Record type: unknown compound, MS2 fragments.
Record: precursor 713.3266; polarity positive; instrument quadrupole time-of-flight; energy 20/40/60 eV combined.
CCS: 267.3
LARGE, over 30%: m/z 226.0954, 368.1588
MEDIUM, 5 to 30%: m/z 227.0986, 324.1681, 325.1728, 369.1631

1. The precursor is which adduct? [2M+Na]+
2. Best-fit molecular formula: C18H23N3O4
3. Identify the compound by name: 3,3-dimethyl-2-({1-[(methylcarbamoyl)methyl]-1H-indol-6-yl}carbamoyl)butanoic acid
4. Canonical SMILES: CNC(=O)Cn1ccc2ccc(NC(=O)C(C(=O)O)C(C)(C)C)cc21
